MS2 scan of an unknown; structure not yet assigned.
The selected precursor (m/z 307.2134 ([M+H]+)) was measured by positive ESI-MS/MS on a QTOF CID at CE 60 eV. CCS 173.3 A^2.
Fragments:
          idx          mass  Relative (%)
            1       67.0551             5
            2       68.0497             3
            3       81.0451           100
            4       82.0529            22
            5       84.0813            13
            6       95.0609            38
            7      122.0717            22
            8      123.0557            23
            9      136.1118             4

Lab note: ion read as [M+H]+, so M = 307.2134 - 1.0073 = 306.2061 Da.
11 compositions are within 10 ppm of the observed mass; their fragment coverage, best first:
C16H26N4O2 +1.8 ppm, 100%
C9H26N10S -0.5 ppm, 90%
C9H23FN10O +6.8 ppm, 80%
C14H25F3N4 +9.8 ppm, 80%
On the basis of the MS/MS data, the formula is C16H26N4O2 (+1.8 ppm; 6 rings and double bonds).
Assign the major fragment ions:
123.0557 C6H7N2O+, loss of C10H20N2O
122.0717 C6H8N3+, loss of C10H19NO2
95.0609 C5H7N2+, loss of C11H20N2O2
82.0529 C4H6N2+, loss of C12H21N2O2
81.0451 C4H5N2+, loss of C12H22N2O2
Pretty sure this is 3-(1H-imidazol-4-yl)-N-[(1R,2S)-2-(3-methoxypyrrolidin-1-yl)cyclopentyl]propanamide, C16H26N4O2, SMILES C1CCC(NC(=O)CCc2c[nH]cn2)C1N1CCC(OC)C1.
